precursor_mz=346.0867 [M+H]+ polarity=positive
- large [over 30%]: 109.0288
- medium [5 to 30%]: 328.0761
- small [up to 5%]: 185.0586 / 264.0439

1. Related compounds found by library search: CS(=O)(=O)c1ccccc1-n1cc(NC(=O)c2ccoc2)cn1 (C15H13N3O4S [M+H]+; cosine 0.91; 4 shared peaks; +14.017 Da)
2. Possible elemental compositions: C16H15N3O4S (+3.2 ppm), C8H11F4N7O4 (-4.2 ppm), C11H15F4N3O3S (+7.0 ppm), C13H16F5NO2S (-8.0 ppm), C13H17ClFN5OS (-9.3 ppm); 92 CHNOPSFCl formulas within 10 ppm
3. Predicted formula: C16H15N3O4S
4. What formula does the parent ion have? C16H16N3O4S+
5. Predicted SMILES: O=S(C)(=O)c1ccccc1-n1cc(NC(=O)c2ccoc2C)cn1
6. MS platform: Bruker timsTOF Pro 2
7. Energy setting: 40 eV
8. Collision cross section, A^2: 181.1
